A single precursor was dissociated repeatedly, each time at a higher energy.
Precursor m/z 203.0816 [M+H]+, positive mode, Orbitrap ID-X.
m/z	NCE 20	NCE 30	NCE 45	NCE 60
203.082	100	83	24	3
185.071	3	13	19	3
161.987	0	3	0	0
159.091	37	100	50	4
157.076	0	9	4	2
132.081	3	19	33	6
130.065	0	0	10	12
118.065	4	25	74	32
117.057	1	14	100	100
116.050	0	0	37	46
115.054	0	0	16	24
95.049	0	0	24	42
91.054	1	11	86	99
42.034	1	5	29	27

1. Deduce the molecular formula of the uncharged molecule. C11H10N2O2
2. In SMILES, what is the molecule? Cn1ncc(C(=O)O)c1-c1ccccc1
3. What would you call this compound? 1-Methyl-5-phenyl-1H-pyrazole-4-carboxylic acid
